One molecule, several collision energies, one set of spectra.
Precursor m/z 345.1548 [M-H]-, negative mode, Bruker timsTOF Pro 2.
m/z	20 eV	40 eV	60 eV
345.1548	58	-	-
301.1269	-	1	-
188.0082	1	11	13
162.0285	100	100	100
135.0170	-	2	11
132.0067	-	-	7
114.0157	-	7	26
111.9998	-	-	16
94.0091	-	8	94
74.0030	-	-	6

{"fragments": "188.0082 C6HF3N3O-, 162.0285 C5H3F3N3-, 114.0157 C5H2F2N-, 111.9998 C5F2N-", "formula": "C15H21F3N4O2", "smiles": "CC(O)CN(C(=O)Nc1ccc(C(F)(F)F)nn1)C1CCCCC1"}
